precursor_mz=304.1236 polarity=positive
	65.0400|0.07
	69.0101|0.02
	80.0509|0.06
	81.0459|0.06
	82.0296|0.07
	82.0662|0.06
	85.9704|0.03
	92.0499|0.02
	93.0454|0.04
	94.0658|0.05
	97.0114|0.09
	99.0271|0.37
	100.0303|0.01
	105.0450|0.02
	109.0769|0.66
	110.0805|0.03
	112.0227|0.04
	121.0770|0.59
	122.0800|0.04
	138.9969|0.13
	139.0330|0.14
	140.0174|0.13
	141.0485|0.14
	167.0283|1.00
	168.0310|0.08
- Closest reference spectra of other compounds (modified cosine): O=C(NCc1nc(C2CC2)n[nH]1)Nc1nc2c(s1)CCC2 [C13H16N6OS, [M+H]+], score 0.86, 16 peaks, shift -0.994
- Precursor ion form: [M+H]+
- Which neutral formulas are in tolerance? C9H20F2N3O4P (+1.2 ppm), C14H17N5OS (+3.1 ppm), C11H15F2N5O3 (+6.7 ppm), C8H20Cl2FN7 (+7.2 ppm); 34 CHNOPSFCl formulas within 10 ppm
- Which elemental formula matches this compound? C14H17N5OS
- Output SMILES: Cc1cnc(CCNC(=O)Nc2nc3c(s2)CCC3)nc1
- Name: 3-{4H,5H,6H-cyclopenta[d][1,3]thiazol-2-yl}-1-[2-(5-methylpyrimidin-2-yl)ethyl]urea
- MS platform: Bruker timsTOF Pro 2
- Energy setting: 60 eV
- Collision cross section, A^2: 173.2
